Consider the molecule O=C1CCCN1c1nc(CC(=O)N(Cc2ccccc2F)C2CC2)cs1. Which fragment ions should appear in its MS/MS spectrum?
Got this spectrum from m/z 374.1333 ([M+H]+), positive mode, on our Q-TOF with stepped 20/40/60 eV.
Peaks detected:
83.0291=5 / 108.0686=3 / 109.0451=100 [C7H6F+] / 119.0607=2 / 120.0685=6 / 121.0755=3 / 137.0714=6 / 146.0530=4 [C10H7F+] / 148.0636=2 / 153.0487=19 / 166.1034=35 [C10H13FN+] / 179.0332=2 / 181.0438=73 / 183.0407=4 / 209.0383=5 / 221.0549=2 [C11H10FN2S+] / 289.0810=19 [C15H14FN2OS+] / 317.0759=7 [C16H14FN2O2S+] / 374.1335=78 [C19H21FN3O2S+]
